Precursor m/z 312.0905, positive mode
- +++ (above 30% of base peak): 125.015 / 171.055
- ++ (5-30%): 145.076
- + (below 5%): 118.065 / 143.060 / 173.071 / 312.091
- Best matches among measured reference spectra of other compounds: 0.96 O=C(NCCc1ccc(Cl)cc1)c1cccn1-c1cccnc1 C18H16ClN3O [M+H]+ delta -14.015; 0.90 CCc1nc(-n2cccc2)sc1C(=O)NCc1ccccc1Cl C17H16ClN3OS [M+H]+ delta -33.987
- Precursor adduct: [M+H]+
- Provide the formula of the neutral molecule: C17H14ClN3O
- How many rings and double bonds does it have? 12
- Best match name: N-[(3-CHLOROPHENYL)METHYL]-1-(PYRIDIN-3-YL)-1H-PYRROLE-2-CARBOXAMIDE
- Structural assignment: Clc1cccc(CNC(=O)c2cccn2-c2cccnc2)c1
- Instrument: Orbitrap ID-X
- Which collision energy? 45% (normalized)
